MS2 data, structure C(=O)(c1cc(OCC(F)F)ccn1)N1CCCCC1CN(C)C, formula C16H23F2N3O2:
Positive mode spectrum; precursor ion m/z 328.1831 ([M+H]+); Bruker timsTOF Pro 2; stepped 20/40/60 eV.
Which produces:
#m/z | norm. int.
96.0251 | 5
117.0456 | 6
138.0356 | 2
145.0404 | 11
158.0420 | 68
186.0364 | 4
283.1256 | 100
328.1832 | 14
Collision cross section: 178.3
